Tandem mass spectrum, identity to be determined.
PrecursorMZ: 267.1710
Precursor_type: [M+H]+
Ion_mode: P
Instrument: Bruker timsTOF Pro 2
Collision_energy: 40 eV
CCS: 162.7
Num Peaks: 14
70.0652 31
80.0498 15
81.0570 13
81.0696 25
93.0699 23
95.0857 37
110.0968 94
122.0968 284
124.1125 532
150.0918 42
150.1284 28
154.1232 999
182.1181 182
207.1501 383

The [M+H]+ assignment implies a neutral mass of 267.1710 - 1.0073 = 266.1637 Da.
Entry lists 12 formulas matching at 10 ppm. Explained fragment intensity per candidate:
C14H22N2O3 +2.6 ppm, 99%
C8H23N6O2P +6.4 ppm, 49%
C7H19FN8O2 +8.4 ppm, 40%
Chosen: C14H22N2O3. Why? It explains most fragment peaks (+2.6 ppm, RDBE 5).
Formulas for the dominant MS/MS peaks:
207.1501 C12H19N2O+, loss of C2H4O2
182.1181 C10H16NO2+, loss of C4H7NO
154.1232 C9H16NO+, loss of C5H7NO2
150.0918 C9H12NO+, loss of C5H11NO2
124.1125 C8H14N+, loss of C6H9NO3
122.0968 C8H12N+, loss of C6H11NO3
110.0968 C7H12N+, loss of C7H11NO3
95.0857 C7H11+, loss of C7H12N2O3
70.0652 C4H8N+, loss of C10H15NO3; pyrrolinium (proline/pyrrolidine immonium)
Annotation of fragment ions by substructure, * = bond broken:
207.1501 *C1C2CCCC2CN1CC(=O)NC1CC1
182.1181 *CN1CC2CCCC2C1C(=O)OC
124.1125 *CN1CC2CCCC2C1*
122.0968 *CN1CC2CCCC2C1*
Result: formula C14H22N2O3, SMILES COC(=O)C1C2CCCC2CN1CC(=O)NC1CC1
